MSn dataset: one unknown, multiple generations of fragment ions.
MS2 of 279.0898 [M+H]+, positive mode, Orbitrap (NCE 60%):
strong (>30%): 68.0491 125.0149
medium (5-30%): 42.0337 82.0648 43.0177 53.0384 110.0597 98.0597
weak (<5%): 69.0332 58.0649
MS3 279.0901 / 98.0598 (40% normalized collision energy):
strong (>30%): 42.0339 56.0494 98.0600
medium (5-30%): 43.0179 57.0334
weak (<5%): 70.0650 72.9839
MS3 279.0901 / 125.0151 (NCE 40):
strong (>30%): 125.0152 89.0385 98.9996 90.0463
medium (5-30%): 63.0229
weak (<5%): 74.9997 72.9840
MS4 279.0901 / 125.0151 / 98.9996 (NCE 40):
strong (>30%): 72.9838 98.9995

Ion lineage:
C14H16ClN2O2+, minus C9H8ClNO gives C5H8NO+
C14H16ClN2O2+, minus C7H10N2O2 gives C7H6Cl+, minus C2H2 gives C5H4Cl+
Formula: C14H15ClN2O2
Smiles: C(C(=O)NCc1c(C)noc1C)c1cccc(Cl)c1
